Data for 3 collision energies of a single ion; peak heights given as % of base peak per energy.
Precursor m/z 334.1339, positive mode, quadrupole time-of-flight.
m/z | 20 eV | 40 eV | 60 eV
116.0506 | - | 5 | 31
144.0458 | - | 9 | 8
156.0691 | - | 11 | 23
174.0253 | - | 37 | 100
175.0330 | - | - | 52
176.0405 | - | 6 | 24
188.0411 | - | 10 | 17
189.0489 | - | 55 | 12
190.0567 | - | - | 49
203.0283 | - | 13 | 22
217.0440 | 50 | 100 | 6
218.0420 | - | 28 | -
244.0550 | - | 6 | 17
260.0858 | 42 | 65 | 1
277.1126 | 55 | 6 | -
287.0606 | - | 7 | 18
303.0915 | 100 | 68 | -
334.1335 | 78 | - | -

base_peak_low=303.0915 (C14H15N4O2S+); base_peak_high=174.0253 (C9H6N2S+)
{"adduct": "[M+H]+", "fragments": "303.0915 C14H15N4O2S+; 287.0606 C13H11N4O2S+; 277.1126 C13H17N4OS+; 260.0858 C13H14N3OS+; 244.0550 C12H10N3OS+; 217.0440 C11H9N2OS+; 203.0283 C10H7N2OS+; 190.0567 C10H10N2S+", "formula": "C15H19N5O2S", "smiles": "O=C(NCCNC(=O)NC)c1cccc(-n2ccnc2SC)c1"}
